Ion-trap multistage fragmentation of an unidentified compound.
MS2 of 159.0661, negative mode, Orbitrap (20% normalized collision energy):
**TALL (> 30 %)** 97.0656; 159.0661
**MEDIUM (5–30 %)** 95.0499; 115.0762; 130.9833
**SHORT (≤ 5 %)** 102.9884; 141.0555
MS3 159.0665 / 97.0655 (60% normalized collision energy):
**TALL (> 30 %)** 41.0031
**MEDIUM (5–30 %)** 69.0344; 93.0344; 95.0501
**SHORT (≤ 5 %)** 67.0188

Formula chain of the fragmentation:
C7H11O4-, minus CH2O3 gives C6H9O-
Adduct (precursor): [M-H]-
Molecular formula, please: C7H12O4
Chemotaxonomic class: Lipids and lipid-like molecules > Fatty Acyls > Fatty acids and conjugates
NP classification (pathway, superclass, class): Fatty acids; Fatty Acids and Conjugates
Identify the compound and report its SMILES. O=C(O)CCCCCC(=O)O
Assigned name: pimelic acid
Organism(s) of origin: Caenorhabditis elegans
